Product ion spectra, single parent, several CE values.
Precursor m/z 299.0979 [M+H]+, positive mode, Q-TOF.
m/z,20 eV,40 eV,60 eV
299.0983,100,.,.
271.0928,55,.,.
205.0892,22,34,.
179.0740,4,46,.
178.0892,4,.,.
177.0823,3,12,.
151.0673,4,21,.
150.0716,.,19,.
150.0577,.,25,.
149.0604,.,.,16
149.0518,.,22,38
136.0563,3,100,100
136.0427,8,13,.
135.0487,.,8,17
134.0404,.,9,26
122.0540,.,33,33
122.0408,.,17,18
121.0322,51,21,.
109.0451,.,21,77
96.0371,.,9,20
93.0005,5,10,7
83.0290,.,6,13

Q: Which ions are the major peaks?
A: 205.0892 C10H10FN4+; 179.0740 C8H8FN4+; 121.0322 C4H9O2S+; 109.0451 C7H6F+; 96.0371 C6H5F+
Q: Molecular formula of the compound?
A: C12H15FN4O2S
Q: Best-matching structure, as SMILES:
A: S(=O)(=O)(CC)CCn1nnc(-c2ccc(F)c(C)c2)n1
Q: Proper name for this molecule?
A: 2-[2-(ethanesulfonyl)ethyl]-5-(4-fluoro-3-methylphenyl)-2H-1,2,3,4-tetrazole
